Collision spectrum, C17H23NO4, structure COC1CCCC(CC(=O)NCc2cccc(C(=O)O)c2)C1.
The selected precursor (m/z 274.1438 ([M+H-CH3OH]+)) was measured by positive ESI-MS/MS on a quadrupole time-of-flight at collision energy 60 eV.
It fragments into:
#,Product m/z,I,Ion
1,77.0390,100,C6H5+
2,135.0455,74,C8H7O2+
3,107.0502,33,C7H7O+
4,89.0392,22,C7H5+
5,79.0547,22,C6H7+
6,91.0550,17,C7H7+
7,117.0349,6,C8H5O+
8,119.0504,4,C8H7O+
9,81.0708,3,C6H9+
